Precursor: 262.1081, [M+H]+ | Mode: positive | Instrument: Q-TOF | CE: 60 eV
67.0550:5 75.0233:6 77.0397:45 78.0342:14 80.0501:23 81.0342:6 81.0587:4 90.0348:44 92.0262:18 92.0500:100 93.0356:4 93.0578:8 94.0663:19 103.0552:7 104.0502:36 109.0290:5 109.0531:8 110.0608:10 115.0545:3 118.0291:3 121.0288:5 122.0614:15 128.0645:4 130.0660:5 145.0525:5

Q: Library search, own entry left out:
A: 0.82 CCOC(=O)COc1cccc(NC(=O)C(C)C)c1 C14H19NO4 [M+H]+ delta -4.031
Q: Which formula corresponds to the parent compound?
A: C14H15NO4
Q: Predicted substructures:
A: carboxylic acid, amide, benzene ring
Q: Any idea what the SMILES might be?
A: c1c(NC(=O)C2CC=CC2)cccc1OCC(=O)O
Q: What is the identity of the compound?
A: 2-[3-(cyclopent-3-ene-1-amido)phenoxy]acetic acid
